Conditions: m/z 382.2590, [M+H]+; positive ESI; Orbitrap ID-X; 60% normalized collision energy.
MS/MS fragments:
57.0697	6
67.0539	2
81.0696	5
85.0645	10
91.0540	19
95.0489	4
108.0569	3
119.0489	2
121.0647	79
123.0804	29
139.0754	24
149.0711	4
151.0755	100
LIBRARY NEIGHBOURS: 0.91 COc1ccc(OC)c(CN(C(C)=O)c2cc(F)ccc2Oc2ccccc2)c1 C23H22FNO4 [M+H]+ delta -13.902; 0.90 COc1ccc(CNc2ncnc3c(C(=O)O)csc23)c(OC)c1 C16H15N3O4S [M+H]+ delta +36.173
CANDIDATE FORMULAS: C17H31F4N5 (+0.4 ppm), C21H35NO5 (+0.5 ppm), C19H37F2NO2S (+1.1 ppm), C16H36ClN5O3 (+2.8 ppm), C15H36N5O4P (+3.2 ppm); 13 CHNOPSFCl formulas within 5 ppm
FORMULA: C21H35NO5
DIAGNOSTIC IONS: 91.0540 = benzyl/tropylium, 57.0697 = butyl cation
SMILES: C1C(O)CC(C)(C)N(CC(O)COCc2cc(OC)ccc2OC)C1(C)C
